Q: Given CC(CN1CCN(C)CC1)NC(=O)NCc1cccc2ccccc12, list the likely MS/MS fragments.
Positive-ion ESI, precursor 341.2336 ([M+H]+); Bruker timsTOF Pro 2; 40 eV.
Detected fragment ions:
m/z:70.0658, rel:0.028
m/z:84.0813, rel:0.028
m/z:98.0969, rel:0.046
m/z:101.1076, rel:0.040
m/z:127.0874, rel:0.121
m/z:141.0707, rel:1.000
m/z:141.1396, rel:0.208
m/z:158.1662, rel:0.035
m/z:184.1452, rel:0.246
m/z:241.1338, rel:0.044
Collision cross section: 182.5
